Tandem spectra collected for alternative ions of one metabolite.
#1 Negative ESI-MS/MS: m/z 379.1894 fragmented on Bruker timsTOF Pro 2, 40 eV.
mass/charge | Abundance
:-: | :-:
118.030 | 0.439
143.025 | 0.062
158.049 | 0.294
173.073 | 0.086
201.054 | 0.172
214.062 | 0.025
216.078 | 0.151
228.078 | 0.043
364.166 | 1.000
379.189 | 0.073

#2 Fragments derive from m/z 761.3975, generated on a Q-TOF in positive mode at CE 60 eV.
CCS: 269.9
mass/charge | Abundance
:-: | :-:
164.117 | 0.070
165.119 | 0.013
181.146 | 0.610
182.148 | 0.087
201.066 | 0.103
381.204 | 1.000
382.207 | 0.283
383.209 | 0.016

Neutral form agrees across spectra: 380.1967 from 379.1894 as [M-H]-; 380.1951 from 761.3975 as [2M+H]+.
Formula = C20H24N6O2
Fragments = from the [M-H]- precursor, 364.166 C19H20N6O2-, 228.078 C12H10N3O2-, 216.078 C11H10N3O2-, 173.073 C10H9N2O-
Smiles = CCn1cnnc1C1CCCN(C(=O)c2cc(-c3ccc(OC)cc3)n[nH]2)C1
